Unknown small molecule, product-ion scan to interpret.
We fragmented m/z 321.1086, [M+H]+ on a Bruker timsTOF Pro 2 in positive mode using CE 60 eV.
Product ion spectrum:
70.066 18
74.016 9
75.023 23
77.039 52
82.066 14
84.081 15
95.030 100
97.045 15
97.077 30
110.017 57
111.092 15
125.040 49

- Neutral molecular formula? C13H18F2N2O3S
- Molecular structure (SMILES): S(=O)(=O)(c1ccc(F)c(OC)c1)N1CCNCC(C)(F)C1
